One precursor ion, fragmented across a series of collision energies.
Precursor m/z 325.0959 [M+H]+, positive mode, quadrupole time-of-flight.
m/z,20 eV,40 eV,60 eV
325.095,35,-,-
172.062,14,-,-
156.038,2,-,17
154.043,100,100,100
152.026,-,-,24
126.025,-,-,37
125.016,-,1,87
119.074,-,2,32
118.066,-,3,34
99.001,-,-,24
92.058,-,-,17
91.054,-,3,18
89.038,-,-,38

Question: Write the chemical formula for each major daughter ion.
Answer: 172.062 C7H10NO4+, 154.043 C8H9ClN+, 126.025 C7H7Cl+, 125.016 C7H6Cl+, 119.074 C8H9N+, 118.066 C8H8N+, 91.054 C7H7+, 89.038 C7H5+
Question: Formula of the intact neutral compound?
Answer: C15H17ClN2O4
Question: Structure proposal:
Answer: Cc1ccc(Cl)cc1N1CC(C(=O)NCCC(=O)O)CC1=O
